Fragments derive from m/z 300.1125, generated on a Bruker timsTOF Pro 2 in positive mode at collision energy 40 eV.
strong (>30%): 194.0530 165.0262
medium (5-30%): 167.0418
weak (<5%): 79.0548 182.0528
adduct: [M+H]+
candidate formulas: C11H17N5O3S (0.0 ppm), C14H13F4N3 (+2.2 ppm), C16H14FN3O2 (-6.0 ppm); 35 CHNOPSFCl formulas within 10 ppm
formula: C14H13F4N3
fragments: 194.0530 C9H6F2N3+; 167.0418 C8H5F2N2+; 165.0262 C8H3F2N2+
groups: benzene ring; aryl fluoride
smiles: Fc1cc2ncc(NCC3CCCC3(F)F)nc2cc1F
